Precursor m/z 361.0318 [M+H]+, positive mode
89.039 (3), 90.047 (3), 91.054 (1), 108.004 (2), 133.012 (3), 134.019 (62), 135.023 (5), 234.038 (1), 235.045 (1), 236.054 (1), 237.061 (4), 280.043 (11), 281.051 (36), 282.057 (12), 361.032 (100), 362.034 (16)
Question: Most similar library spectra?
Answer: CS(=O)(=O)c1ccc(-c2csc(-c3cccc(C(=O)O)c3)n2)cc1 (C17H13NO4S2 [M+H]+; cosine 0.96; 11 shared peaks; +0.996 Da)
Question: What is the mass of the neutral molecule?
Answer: 360.0238
Question: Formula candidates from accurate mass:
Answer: C16H12N2O4S2 (+1.9 ppm), C15H9ClN4O5 (-4.5 ppm), C16H15ClF2OS2 (+6.8 ppm), C12H8N8O2S2 (+9.3 ppm), C12H14FN4O2PS2 (-9.6 ppm); 170 CHNOPSFCl formulas within 10 ppm
Question: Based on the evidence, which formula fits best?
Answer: C16H12N2O4S2
Question: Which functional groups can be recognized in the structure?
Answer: carboxylic acid, sulfonamide, benzene ring, thiazole
Question: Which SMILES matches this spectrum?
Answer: NS(=O)(=O)c1ccc(-c2csc(-c3cccc(C(=O)O)c3)n2)cc1
Question: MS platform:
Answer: Bruker timsTOF Pro 2
Question: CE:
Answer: 20/40/60 eV combined
Question: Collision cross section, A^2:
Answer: 250.6
